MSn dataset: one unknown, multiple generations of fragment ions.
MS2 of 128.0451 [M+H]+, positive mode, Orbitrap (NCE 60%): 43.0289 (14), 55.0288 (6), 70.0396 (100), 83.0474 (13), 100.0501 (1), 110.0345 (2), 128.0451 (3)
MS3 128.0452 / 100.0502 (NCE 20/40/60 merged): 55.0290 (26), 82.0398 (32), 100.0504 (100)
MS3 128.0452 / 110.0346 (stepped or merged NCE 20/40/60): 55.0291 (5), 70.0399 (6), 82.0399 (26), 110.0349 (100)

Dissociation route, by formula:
C4H6N3O2+, minus CO gives C3H6N3O+
C4H6N3O2+, minus H2O gives C4H4N3O+
MolecularFormula: C4H5N3O2. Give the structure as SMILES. O=C(O)Cn1cnnc1.
